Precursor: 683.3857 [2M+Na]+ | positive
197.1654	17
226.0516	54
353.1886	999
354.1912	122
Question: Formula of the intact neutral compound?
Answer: C16H30N2O3S
Question: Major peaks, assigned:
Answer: 226.0516 C8H13NNaO3S+
Question: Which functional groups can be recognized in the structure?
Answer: sulfone, urea, piperidine
Question: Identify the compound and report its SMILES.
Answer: CC(C)C1CCN(C(=O)NCCS(=O)(=O)CC2CCC2)CC1
Question: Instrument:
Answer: Bruker timsTOF Pro 2
Question: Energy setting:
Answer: stepped 20/40/60 eV
Question: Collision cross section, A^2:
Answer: 263.2
